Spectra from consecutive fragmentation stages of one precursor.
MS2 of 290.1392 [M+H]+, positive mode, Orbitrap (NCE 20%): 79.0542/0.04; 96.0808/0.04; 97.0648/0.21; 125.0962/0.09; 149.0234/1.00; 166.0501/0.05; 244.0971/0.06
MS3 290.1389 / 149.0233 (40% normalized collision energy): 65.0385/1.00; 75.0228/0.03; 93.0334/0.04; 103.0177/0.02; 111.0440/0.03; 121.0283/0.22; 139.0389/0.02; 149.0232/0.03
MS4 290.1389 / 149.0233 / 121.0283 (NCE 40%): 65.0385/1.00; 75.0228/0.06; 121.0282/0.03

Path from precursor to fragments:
C16H20NO4+, minus C8H15NO gives C8H5O3+, minus CO gives C7H5O2+
1. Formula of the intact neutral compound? C16H19NO4
2. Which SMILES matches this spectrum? CCOC1CC2(C1)CC2NC(=O)c1cccc(C(=O)O)c1
